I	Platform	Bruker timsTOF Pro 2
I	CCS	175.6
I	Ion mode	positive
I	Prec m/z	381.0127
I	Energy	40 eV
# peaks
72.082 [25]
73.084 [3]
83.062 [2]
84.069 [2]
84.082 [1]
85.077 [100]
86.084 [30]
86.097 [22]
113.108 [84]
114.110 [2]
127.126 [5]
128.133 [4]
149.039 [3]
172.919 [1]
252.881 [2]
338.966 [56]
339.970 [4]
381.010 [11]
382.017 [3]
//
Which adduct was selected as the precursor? [M+H]+. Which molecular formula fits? C12H17BrN2O5S. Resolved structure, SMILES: CC(C)N1CCN(S(=O)(=O)c2cc(C(=O)O)oc2Br)CC1.
